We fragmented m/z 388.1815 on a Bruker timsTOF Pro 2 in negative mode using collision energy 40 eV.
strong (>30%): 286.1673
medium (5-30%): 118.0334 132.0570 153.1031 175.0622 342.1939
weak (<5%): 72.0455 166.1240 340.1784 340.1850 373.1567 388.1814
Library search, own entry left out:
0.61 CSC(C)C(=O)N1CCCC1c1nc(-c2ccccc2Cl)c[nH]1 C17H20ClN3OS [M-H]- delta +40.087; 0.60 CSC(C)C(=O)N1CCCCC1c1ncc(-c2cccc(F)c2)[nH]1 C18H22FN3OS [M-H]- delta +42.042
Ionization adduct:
[M-H]-
Give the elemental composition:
C19H27N5O2S
Assign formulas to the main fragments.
342.1939 C18H24N5O2-; 286.1673 C15H20N5O-; 175.0622 C8H7N4O-; 153.1031 C8H13N2O-; 132.0570 C7H6N3-
What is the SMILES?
C(=O)(NC1(CNC(=O)c2cnc3c(c2)ncn3C)CCCCC1)C(C)SC
Compound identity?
3-methyl-N-({1-[2-(methylsulfanyl)propanamido]cyclohexyl}methyl)-3H-imidazo[4,5-b]pyridine-6-carboxamide
